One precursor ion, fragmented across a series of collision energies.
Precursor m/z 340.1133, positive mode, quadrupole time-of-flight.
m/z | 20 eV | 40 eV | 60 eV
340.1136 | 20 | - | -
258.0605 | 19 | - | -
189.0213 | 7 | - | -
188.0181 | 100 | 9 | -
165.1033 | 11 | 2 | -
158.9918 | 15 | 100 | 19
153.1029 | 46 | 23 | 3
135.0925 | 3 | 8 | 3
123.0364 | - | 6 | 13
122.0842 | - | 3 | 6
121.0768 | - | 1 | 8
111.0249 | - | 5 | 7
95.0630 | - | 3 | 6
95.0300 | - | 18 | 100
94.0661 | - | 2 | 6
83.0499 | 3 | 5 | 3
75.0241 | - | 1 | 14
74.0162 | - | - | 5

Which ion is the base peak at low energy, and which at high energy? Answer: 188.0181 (C7H7FNO2S+) and 95.0300 (C6H4F+), respectively.
adduct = [M+H]+
fragments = 258.0605 C11H13FNO3S+; 188.0181 C7H7FNO2S+; 158.9918 C6H4FO2S+; 95.0300 C6H4F+
formula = C15H18FN3O3S
smiles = C1(c2cnn(C)c2)OCCC1CNS(=O)(=O)c1ccccc1F
